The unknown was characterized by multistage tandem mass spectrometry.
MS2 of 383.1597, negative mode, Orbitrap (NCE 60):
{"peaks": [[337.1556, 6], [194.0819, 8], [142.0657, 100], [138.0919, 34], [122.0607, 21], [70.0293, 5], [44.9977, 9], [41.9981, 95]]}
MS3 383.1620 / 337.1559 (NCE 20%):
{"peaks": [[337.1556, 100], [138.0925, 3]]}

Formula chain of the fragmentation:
C21H23N2O5-, minus CH2O2 gives C20H21N2O3-
- Anyone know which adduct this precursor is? [M+HCOO]-
- Elemental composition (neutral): C20H22N2O3
- Inferred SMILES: O=C(O)C12CCC(C(=O)NCCc3cnc4ccccc4c3)(CC1)C2
